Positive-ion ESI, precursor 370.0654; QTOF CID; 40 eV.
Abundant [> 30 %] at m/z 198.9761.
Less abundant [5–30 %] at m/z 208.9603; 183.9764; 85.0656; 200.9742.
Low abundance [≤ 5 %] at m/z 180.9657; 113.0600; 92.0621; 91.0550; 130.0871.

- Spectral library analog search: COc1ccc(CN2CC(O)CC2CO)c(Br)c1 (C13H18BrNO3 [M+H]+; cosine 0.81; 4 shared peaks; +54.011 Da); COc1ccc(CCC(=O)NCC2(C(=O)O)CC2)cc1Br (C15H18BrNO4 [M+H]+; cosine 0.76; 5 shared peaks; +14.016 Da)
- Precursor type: [M+H]+
- Which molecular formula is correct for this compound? C16H20BrNO4
- What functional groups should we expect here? ester; amide; methoxy; benzene ring; aryl bromide
- Name: methyl 3-(4-bromophenyl)-3-[(oxan-4-yl)formamido]propanoate
- Assigned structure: COC(=O)CC(NC(=O)C1CCOCC1)c1ccc(Br)cc1
